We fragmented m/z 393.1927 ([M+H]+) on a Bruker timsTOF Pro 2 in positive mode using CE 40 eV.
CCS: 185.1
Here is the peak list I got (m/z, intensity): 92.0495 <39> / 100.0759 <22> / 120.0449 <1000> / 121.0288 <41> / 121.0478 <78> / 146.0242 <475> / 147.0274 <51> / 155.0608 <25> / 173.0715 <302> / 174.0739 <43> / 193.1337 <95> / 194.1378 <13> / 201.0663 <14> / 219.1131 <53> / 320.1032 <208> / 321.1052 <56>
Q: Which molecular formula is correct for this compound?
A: C22H24N4O3
Q: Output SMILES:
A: CCN(CC)C(=O)c1ccc(NC(=O)Cc2nn(C)c(=O)c3ccccc23)cc1
